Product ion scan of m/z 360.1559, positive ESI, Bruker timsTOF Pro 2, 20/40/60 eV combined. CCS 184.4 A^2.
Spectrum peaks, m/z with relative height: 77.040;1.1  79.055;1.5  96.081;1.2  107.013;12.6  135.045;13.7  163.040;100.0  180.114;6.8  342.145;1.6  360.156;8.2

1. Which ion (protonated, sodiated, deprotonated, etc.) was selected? [M+H]+
2. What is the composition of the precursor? C18H22N3O5+
3. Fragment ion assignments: 180.114 C9H14N3O+; 163.040 C9H7O3+; 135.045 C8H7O2+; 107.013 C6H3O2+
4. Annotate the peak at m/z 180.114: C9H14N3O+
5. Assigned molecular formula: C18H21N3O5
6. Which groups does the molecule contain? amide; alcohol; benzene ring; piperidine
7. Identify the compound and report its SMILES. Cc1noc(CC2(O)CCCN(C(=O)c3ccc4c(c3)OCCO4)C2)n1
